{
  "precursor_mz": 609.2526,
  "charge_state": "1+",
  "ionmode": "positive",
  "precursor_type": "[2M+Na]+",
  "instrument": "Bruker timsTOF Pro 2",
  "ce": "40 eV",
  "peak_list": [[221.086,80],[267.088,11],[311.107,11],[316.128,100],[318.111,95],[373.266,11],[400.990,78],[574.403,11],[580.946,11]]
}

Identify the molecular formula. C13H19N5OS
DBE: 7
